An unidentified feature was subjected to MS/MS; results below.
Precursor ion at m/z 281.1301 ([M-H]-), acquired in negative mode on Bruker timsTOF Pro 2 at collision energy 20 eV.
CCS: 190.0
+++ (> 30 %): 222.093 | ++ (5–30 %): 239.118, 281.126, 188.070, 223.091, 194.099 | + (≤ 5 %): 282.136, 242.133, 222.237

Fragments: 239.118 C15H15N2O-; 222.093 C15H12NO-; 194.099 C14H12N-
Formula: C17H18N2O2
Smiles: CC(=O)NC(Cc1ccccc1)C(=O)Nc1ccccc1
Name: (2R)-2-acetamido-N,3-diphenylpropanamide
